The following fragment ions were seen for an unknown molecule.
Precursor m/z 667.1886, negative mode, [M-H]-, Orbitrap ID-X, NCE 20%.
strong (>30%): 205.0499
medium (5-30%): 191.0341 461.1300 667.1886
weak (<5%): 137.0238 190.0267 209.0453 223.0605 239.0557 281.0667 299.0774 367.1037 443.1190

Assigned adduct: [M-H]-. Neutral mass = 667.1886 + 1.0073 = 668.1959 Da.
624 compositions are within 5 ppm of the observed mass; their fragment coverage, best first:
C23H36N6O15S -0.1 ppm, 100%
C31H40O12S2 -0.4 ppm, 100%
C30H36O17 +0.9 ppm, 100%
Rather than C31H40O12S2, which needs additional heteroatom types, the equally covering C30H36O17 is selected (+0.9 ppm, RDBE 13).
Explaining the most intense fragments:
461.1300 C19H25O13-, loss of C11H10O4
443.1190 C19H23O12-, loss of C11H12O5
367.1037 C17H19O9-, loss of C13H16O8
205.0499 C11H9O4-, loss of C19H26O13
191.0341 C10H7O4-, loss of C20H28O13
Proposed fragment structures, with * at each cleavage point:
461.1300 *OC1C(O)C(CO)OC1(CO)OC1OC(COC(=O)c2ccc(O)cc2)C(O)C(O)C1O
443.1190 *C1C(O)C(CO)OC1(CO)OC1OC(COC(=O)c2ccc(O)cc2)C(O)C(O)C1O
367.1037 *C1(CO)OC(CO)C(O)C1OC(=O)C=Cc1cc(OC)c(O)c(OC)c1
205.0499 *C(=O)C=Cc1cc(OC)c(O)c(OC)c1
Result: Tenuifoliside B | C30H36O17 | COc1cc(C=CC(=O)OC2C(O)C(CO)OC2(CO)OC2OC(COC(=O)c3ccc(O)cc3)C(O)C(O)C2O)cc(OC)c1O
Positional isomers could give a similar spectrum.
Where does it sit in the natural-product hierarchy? Shikimates and Phenylpropanoids / Phenylpropanoids (C6-C3) / Cinnamic acids and derivatives
Reported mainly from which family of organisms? Polygalaceae
